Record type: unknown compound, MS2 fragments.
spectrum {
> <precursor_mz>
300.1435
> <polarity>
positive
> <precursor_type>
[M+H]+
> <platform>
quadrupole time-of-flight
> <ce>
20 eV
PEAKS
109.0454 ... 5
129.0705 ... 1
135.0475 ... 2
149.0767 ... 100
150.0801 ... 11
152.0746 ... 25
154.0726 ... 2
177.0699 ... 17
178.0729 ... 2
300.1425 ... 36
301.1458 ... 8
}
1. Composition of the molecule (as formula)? C15H22FNO2S
2. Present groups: secondary amine; benzene ring; aryl fluoride
3. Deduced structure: c1cc(F)ccc1C1CC(NC(C)CS(=O)(=O)CC)C1
4. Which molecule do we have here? N-[1-(ethanesulfonyl)propan-2-yl]-3-(4-fluorophenyl)cyclobutan-1-amine
